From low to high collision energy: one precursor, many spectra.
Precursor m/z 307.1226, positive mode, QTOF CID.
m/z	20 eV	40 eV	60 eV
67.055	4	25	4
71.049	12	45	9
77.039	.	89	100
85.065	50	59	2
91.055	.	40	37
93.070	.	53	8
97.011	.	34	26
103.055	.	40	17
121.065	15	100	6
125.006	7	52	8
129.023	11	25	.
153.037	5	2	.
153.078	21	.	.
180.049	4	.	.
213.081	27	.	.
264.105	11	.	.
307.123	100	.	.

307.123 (C14H19N4O2S+) is most intense at low collision energy but is overtaken by 77.039 (C6H5+) at high collision energy.
adduct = [M+H]+
fragments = 213.081 C8H13N4OS+; 153.078 C6H9N4O+; 129.023 C3H5N4S+; 121.065 C8H9O+; 103.055 C8H7+; 93.070 C7H9+; 91.055 C7H7+; 85.065 C5H9O+
formula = C14H18N4O2S
smiles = c1ccc(OCCSc2nnnn2CC2CCCO2)cc1
